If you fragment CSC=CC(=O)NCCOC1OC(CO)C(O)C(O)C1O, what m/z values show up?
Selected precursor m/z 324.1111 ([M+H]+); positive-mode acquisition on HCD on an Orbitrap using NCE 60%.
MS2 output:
<5%: 85.0280 [C4H5O2+] / 44.9791 [CHS+] / 145.0314 [C6H9O2S+]
5-30%: 73.0102 [C3H5S+]
>30%: 101.0051 [C4H5OS+]
